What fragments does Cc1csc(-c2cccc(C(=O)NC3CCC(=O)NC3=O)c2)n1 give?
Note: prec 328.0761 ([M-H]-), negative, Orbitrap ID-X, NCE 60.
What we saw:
peak_list = {41.9981: 999, 58.0294: 81, 82.0294: 311, 128.0349: 69, 174.0377: 79}
